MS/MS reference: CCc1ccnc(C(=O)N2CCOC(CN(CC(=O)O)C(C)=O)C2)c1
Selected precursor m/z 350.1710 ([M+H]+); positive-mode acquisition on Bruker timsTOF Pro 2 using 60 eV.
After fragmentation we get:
strong (>30%): 106.066 [C7H8N+]
medium (5-30%): 77.040 [C6H5+] 79.056 124.077 [C7H10NO+] 133.077 [C8H9N2+]
weak (<5%): 112.076 [C6H10NO+] 134.061 [C8H8NO+] 177.104 [C10H13N2O+]
Collision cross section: 179.0
